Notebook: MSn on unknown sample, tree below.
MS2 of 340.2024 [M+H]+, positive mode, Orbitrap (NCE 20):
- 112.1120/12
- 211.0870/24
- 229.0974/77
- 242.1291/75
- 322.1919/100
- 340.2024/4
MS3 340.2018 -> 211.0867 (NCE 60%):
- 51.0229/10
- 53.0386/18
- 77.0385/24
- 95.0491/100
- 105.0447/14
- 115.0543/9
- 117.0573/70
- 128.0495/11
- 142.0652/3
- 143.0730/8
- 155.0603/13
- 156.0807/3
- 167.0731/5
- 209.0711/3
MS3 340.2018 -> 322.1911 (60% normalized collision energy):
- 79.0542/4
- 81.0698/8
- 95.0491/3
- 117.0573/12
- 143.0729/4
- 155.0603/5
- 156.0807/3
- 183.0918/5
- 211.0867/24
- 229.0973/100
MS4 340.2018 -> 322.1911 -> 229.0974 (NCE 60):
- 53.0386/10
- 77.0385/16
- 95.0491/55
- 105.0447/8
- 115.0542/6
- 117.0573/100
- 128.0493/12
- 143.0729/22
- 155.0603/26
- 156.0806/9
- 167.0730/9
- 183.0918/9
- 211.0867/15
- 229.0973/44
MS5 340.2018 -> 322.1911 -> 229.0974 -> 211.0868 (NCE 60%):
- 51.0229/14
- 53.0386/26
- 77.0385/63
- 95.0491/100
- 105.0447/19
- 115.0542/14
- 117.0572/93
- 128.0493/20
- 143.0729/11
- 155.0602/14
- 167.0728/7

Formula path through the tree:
C20H26N3O2+ -(C7H15NO)-> C13H11N2O+
C20H26N3O2+ -(H2O)-> C20H24N3O+
formula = C20H25N3O2
smiles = CN(CC1(O)CCCC1)C(=O)c1nn(-c2ccccc2)c2c1CCC2
